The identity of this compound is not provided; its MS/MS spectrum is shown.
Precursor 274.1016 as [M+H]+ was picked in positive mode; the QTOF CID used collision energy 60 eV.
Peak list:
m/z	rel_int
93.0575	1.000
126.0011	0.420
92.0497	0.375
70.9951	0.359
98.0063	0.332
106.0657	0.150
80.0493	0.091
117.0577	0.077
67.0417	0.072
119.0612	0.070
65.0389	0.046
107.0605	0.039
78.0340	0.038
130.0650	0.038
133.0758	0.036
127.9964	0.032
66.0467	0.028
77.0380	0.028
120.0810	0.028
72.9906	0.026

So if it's [M+H]+, the molecule itself is 274.1016 - 1.0073 = 273.0943 Da.
Elemental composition C14H15N3OS (+2.7 ppm, RDBE 9), picked from 28 formulas within 10 ppm.
With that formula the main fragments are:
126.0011 C5H4NOS+, loss of C9H12N2
119.0612 C7H7N2+, loss of C7H9NOS
117.0577 C8H7N+, loss of C6H9N2OS
107.0605 C6H7N2+, loss of C8H9NOS
98.0063 C4H4NS+, loss of C10H12N2O
93.0575 C6H7N+, loss of C8H9N2OS
92.0497 C6H6N+, loss of C8H10N2OS
80.0493 C5H6N+, loss of C9H10N2OS
67.0417 C4H5N+, loss of C10H11N2OS
Interpreted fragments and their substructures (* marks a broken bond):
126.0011 *C(=O)c1scnc1C
107.0605 *N(*)Cc1cccnc1
98.0063 *c1scnc1C
93.0575 *Cc1cccnc1
Solution: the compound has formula C14H15N3OS and SMILES C(c1cccnc1)N(C(=O)c1scnc1C)C1CC1.
